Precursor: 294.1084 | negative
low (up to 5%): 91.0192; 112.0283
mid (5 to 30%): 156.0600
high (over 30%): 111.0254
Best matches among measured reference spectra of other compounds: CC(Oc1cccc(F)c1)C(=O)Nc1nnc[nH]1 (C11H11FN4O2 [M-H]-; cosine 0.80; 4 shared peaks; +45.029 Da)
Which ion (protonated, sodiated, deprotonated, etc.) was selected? [M-H]-
Neutral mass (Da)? 295.1155
Candidate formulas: C14H18FN3OS (+0.7 ppm), C7H15F2N9S (+6.0 ppm), C14H15F2N3O2 (+8.3 ppm); 28 CHNOPSFCl formulas within 10 ppm
What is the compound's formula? C14H18FN3OS
MS2 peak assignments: 156.0600 C6H10N3S-; 111.0254 C6H4FO-; 91.0192 C6H3O-
Notes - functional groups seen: thioether; benzene ring; aryl fluoride
Structure, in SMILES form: CC(C)(C)c1nnc(SCCOc2ccccc2F)[nH]1
Identified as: 3-tert-butyl-5-{[2-(2-fluorophenoxy)ethyl]sulfanyl}-4H-1,2,4-triazole
Which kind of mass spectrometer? Bruker timsTOF Pro 2
Energy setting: 40 eV
Collision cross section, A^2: 171.1
